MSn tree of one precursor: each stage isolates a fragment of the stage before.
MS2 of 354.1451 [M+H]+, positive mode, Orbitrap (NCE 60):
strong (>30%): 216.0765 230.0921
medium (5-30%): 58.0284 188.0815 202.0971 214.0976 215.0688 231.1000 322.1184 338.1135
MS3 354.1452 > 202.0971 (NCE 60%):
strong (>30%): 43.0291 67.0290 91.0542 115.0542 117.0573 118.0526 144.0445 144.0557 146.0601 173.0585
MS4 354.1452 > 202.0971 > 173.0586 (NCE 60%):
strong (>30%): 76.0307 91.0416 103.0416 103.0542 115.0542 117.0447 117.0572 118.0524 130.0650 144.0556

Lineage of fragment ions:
C19H20N3O4+ -(C8H8O3)-> C11H12N3O+ -(C2H5)-> C9H7N3O+
formula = C19H19N3O4
class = Organoheterocyclic compounds > Diazines > Pyrimidines and pyrimidine derivatives
smiles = COc1cccc(Oc2c(C)nc(N)nc2-c2ccc(OC)cc2O)c1
